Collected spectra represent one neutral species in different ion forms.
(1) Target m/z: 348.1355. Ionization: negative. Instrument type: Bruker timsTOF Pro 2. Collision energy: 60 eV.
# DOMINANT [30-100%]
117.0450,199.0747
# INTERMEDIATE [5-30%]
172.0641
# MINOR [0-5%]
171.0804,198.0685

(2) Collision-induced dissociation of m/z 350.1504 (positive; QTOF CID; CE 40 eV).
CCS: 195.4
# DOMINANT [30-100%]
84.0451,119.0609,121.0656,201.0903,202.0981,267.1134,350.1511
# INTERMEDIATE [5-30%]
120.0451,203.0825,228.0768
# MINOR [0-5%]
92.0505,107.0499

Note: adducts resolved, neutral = 349.1428 from 348.1355 as [M-H]-; 349.1431 from 350.1504 as [M+H]+.
Q: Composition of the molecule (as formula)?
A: C20H19N3O3
Q: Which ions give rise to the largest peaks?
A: from the [M-H]- precursor, 198.0685 C11H8N3O-; 172.0641 C10H8N2O-
Q: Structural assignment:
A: COc1ccc(CC(=O)Nc2ccc(-c3nc(C)cc(=O)[nH]3)cc2)cc1
